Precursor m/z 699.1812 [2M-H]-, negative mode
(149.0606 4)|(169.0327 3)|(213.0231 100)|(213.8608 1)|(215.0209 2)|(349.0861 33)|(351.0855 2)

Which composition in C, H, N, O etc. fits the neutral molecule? C16H18N2O5S. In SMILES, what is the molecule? Cc1cc(C)c(S(=O)(=O)Nc2c(C)noc2C2CC2)cc1C(=O)O. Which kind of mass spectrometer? Bruker timsTOF Pro 2. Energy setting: 40 eV. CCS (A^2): 242.9.
